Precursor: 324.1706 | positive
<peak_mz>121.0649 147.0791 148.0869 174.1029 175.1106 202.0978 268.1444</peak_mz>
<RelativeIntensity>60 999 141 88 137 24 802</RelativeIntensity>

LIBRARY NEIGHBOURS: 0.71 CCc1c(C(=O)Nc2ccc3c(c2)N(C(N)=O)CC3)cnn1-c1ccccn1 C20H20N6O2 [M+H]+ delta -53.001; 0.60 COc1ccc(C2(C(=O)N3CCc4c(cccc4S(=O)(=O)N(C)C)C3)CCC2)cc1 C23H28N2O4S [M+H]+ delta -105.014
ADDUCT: [M+H]+
FORMULA: C19H21N3O2
SMILES: CCC(=O)N=c1n(C)c2ccccc2n1CCOc1ccccc1
INSTRUMENT: Orbitrap ID-X
COLLISION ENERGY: 45% (normalized)
